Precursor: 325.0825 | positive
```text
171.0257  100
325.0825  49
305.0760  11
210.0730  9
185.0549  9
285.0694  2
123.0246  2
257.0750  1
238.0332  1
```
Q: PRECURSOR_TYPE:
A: [M+H]+
Q: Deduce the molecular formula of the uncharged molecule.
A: C15H14F2N2O2S
Q: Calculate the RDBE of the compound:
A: 9
Q: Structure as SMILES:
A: Cc1csc(N(C(=O)c2ccccc2OC(F)F)C2CC2)n1
Q: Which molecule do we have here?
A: N-cyclopropyl-2-(difluoromethoxy)-N-(4-methyl-1,3-thiazol-2-yl)benzamide
Q: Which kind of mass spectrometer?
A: Bruker timsTOF Pro 2
Q: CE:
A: 20 eV
Q: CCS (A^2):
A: 163.5
